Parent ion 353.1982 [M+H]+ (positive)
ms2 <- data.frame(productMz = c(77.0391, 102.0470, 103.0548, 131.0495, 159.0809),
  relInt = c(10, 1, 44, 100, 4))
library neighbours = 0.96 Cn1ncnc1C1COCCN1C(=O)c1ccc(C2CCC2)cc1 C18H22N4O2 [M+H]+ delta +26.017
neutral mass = 352.1899
formula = C20H24N4O2
smiles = NC(=O)c1c[nH]nc1C1CCCN(C(=O)c2ccc(C3CCC3)cc2)C1
instrument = Bruker timsTOF Pro 2
collision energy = 60 eV
ccs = 189.8
